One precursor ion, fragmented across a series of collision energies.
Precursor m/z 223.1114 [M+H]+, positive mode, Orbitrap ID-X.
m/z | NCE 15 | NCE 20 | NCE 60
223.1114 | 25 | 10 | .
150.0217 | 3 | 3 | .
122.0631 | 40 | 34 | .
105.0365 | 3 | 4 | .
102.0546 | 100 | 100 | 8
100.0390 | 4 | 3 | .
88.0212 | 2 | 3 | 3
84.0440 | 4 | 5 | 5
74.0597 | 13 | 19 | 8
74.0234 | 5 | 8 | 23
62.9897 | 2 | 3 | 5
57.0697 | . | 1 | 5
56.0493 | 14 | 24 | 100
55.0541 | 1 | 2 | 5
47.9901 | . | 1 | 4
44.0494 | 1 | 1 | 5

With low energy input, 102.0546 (C4H8NO2+) is the prominent product ion; with high energy input, 56.0493 (C3H6N+) is.
Q: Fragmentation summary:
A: 122.0631 C4H12NOS+; 102.0546 C4H8NO2+; 74.0597 C3H8NO+; 74.0234 C2H4NO2+; 56.0493 C3H6N+
Q: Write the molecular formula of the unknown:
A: C8H18N2O3S
Q: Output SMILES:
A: CCCCS(=N)(=O)CCC(N)C(=O)O
